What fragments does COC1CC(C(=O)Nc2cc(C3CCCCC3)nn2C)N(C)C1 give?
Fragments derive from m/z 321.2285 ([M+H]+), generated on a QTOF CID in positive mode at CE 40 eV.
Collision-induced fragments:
SMALL (below 5%): 98.072
LARGE (above 30% of base peak): 82.066,114.092,180.150
Collision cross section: 182.9
